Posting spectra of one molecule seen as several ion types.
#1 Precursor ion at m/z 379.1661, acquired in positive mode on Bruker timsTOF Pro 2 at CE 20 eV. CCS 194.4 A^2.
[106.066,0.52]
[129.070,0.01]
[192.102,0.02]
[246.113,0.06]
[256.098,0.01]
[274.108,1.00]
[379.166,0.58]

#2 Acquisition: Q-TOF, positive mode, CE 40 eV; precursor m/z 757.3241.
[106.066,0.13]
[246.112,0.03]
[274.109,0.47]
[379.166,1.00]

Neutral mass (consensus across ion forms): 378.1588 from 379.1661 as [M+H]+, 378.1584 from 757.3241 as [2M+H]+
{"formula": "C22H22N2O4", "fragments": "from the [2M+H]+ precursor, 379.166 C22H23N2O4+, 274.109 C15H16NO4+, 246.112 C14H16NO3+, 106.066 C7H8N+", "smiles": "O=C(O)C1CN(C(=O)C2CC(=O)N(c3ccccc3)C2)CC1c1ccccc1"}
